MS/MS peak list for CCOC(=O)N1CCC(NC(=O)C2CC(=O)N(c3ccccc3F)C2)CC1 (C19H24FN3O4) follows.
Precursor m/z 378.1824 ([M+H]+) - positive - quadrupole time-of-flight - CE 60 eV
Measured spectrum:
77.0388 179 C6H5+
84.0812 154 C5H10N+
122.0405 103 C7H5FN+
124.0563 999 C7H7FN+
127.0871 52 C6H11N2O+
128.0711 25 C6H10NO2+
135.0478 22 C8H6FN+
150.0724 43 C9H9FN+
178.0671 61 C10H9FNO+
CCS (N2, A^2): 181.7
